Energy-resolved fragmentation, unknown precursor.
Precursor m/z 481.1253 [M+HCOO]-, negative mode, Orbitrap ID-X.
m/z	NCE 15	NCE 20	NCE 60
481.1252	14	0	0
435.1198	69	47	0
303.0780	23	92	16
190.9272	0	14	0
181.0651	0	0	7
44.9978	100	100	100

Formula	C22H25ClO7
Smiles	CCOc1ccc(Cc2cc(C34OCC(CO)(O3)C(O)C(O)C4O)ccc2Cl)cc1
Name	Ertugliflozin
